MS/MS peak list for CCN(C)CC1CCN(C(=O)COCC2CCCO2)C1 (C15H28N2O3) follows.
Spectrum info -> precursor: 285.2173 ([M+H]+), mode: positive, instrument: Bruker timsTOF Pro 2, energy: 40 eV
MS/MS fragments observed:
+++ (30-100%):
72.0809	85.0648
++ (5-30%):
67.0543	84.0808	112.1125	142.0861	143.1550	201.1608
+ (0-5%):
96.0810	115.0760
CCS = 163.1
